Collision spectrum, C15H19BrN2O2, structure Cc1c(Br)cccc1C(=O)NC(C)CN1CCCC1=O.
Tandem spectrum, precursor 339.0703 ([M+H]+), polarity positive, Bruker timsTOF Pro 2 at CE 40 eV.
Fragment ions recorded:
196.961 100 C8H6BrO+
168.965 59 C7H6Br+
126.092 10 C7H12NO+
125.108 9 C7H13N2+
90.047 4 C7H6+
89.039 2 C7H5+
Ion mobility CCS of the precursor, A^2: 172.2
